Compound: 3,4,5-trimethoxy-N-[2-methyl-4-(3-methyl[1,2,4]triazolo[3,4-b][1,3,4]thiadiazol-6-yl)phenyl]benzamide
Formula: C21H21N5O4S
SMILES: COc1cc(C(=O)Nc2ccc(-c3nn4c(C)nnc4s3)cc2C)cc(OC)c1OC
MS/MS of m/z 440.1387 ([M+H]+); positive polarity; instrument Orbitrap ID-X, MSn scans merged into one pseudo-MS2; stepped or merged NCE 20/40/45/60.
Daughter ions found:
53.039 258
77.038 123
79.054 98
81.033 204
152.047 153
167.070 141
195.065 999
440.139 430
